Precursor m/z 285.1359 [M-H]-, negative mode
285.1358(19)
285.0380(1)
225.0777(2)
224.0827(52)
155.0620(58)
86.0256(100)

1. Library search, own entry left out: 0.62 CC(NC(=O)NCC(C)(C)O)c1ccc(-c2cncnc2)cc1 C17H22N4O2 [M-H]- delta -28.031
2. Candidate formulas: C15H18N4O2 (+0.7 ppm), C9H24Cl2N6 (-2.7 ppm), C11H24ClFN2O3 (-9.7 ppm); 24 CHNOPSFCl formulas within 10 ppm
3. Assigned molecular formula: C15H18N4O2
4. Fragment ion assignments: 224.0827 C13H10N3O-; 155.0620 C10H7N2-; 86.0256 C3H4NO2-
5. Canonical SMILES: C(CO)NC(=O)NC(C)c1ccc(-c2cncnc2)cc1
6. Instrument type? Bruker timsTOF Pro 2
7. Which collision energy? 20/40 eV combined
8. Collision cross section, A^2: 174.1
